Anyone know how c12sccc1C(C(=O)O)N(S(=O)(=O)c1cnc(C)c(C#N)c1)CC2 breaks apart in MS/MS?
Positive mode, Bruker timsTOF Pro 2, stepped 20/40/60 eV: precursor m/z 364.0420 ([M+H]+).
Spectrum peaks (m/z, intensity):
118.053[999] 182.028[901] 136.022[741] 364.043[510] 210.034[325] 318.037[217] 183.025[182] 117.045[85] 138.038[74] 91.042[67] 109.011[63] 111.027[46] 137.006[45] 135.056[43] 92.050[24] 155.016[24] 90.035[22] 107.061[21] 146.071[21]
